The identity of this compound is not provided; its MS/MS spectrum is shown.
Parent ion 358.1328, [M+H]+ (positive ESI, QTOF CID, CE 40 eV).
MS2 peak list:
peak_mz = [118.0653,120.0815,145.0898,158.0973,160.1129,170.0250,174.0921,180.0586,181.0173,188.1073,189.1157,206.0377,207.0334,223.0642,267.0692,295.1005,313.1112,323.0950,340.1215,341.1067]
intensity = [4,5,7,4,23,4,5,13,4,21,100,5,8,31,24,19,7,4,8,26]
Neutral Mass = 357.1244
Precursor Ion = C19H21ClN3O2+
Fragments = 341.1067 C19H18ClN2O2+; 267.0692 C16H12ClN2+; 223.0642 C11H12ClN2O+; 188.1073 C12H14NO+; 160.1129 C11H14N+
Neutral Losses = H3N (ammonia) to 341.1067
Formula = C19H20ClN3O2
Rdbe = 11
Groups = amide, lactam, aniline nitrogen, benzene ring, aryl chloride
Smiles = Cc1ccccc1N1CCCC(Nc2ccc(Cl)c(C(N)=O)c2)C1=O
